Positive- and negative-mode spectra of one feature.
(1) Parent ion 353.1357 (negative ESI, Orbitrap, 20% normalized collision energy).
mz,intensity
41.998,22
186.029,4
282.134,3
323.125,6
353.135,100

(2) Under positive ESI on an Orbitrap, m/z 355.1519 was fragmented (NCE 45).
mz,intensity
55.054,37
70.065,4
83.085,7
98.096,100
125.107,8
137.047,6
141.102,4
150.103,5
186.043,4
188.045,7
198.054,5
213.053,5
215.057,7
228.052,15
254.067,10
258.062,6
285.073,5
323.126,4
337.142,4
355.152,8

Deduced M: 354.1430 from 353.1357 as [M-H]-, 354.1446 from 355.1519 as [M+H]+.
- Formula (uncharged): C17H18N6O3
- Give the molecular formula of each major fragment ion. from the [M-H]- precursor, 323.125 C16H15N6O2-
- Identify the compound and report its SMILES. CC1CCCN(c2nc3nonc3nc2Nc2ccc3c(c2)OCO3)C1
- So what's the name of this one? N-(1,3-benzodioxol-5-yl)-6-(3-methylpiperidin-1-yl)[1,2,5]oxadiazolo[3,4-b]pyrazin-5-amine
